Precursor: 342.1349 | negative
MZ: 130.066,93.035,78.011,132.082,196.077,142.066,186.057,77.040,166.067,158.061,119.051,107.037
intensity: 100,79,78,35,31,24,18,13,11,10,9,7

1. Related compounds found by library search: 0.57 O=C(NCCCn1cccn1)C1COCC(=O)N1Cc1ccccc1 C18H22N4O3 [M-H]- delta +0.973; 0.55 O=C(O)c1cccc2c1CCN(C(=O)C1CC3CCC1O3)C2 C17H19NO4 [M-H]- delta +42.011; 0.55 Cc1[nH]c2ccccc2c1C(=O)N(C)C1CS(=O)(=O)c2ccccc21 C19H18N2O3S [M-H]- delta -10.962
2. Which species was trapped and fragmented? [M-H]-
3. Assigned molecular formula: C19H21NO5
4. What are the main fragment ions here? 196.077 C13H10NO-, 132.082 C9H10N-, 130.066 C9H8N-, 93.035 C6H5O-, 78.011 C5H2O-
5. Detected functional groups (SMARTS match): carboxylic acid; amide; benzene ring; morpholine; furan
6. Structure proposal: C(=O)(c1cc(C(=O)O)c(CC)o1)N1CC(C)OCC1c1ccccc1
7. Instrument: Bruker timsTOF Pro 2
8. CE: 60 eV
9. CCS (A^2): 191.6
